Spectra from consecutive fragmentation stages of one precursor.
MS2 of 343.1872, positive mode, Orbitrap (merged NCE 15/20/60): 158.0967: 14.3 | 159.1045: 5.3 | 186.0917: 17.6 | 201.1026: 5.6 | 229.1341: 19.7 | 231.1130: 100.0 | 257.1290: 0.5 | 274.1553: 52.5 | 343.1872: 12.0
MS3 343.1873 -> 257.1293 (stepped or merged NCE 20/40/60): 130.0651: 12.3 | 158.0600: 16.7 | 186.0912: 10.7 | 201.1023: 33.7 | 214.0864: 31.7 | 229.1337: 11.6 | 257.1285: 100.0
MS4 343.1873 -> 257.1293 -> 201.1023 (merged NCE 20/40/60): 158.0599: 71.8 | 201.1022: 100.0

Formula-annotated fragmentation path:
C17H23N6O2+ -(C2H6N4)-> C15H17N2O2+ -(C3H4O)-> C12H13N2O+
- Which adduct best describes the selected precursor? [M+H]+
- Best-fit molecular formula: C17H22N6O2
- Elucidated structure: N1(c2ccc(C(=O)NCCn3cncn3)cc2)CCCC(C(N)=O)C1
